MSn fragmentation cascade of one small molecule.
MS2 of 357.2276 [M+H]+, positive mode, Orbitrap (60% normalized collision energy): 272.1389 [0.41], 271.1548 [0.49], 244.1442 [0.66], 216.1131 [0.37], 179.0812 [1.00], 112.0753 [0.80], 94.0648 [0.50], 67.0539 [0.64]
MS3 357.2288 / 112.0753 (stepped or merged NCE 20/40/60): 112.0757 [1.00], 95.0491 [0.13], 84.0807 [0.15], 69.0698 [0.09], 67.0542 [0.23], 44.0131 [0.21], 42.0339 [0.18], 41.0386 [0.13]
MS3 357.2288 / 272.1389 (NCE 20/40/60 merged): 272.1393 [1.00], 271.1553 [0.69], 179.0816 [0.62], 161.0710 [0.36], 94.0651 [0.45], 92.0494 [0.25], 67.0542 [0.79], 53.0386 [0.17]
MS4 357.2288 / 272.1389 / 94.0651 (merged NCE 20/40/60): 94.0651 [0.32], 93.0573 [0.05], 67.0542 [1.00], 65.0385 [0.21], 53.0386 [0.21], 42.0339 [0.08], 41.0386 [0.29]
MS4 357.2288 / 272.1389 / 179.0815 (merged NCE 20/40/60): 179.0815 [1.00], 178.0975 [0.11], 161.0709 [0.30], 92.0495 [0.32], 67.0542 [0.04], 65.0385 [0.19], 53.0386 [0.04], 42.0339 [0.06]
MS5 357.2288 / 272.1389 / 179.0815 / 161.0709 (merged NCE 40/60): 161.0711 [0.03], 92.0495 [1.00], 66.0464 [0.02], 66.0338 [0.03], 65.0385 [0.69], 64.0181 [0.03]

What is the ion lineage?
C20H29N4O2+, minus C14H19N3O gives C6H10NO+
C20H29N4O2+, minus C5H11N gives C15H18N3O2+, minus C9H10N2O2 gives C6H8N+
{"formula": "C20H28N4O2", "name": "N-CYCLOPENTYL-1-{2,5,6-TRIMETHYLFURO[2,3-D]PYRIMIDIN-4-YL}PIPERIDINE-3-CARBOXAMIDE", "smiles": "Cc1nc(N2CCCC(C(=O)NC3CCCC3)C2)c2c(C)c(C)oc2n1"}
